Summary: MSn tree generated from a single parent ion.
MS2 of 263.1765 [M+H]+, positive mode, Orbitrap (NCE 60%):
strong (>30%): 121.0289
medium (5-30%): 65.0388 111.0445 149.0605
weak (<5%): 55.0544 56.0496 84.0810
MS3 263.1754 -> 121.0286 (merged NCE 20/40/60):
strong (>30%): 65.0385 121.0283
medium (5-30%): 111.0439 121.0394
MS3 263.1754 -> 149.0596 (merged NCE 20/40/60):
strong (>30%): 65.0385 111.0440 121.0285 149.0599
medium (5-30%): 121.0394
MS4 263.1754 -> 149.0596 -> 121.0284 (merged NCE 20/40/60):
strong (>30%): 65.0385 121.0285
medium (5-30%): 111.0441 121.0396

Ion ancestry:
C15H23N2O2+ -(C8H18N2)-> C7H5O2+
C15H23N2O2+ -(C6H14N2)-> C9H9O2+ -(C2H4)-> C7H5O2+
- Top-ranked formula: C15H22N2O2
- Elucidated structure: CCOc1ccc(C(=O)N(C)C2CCNCC2)cc1
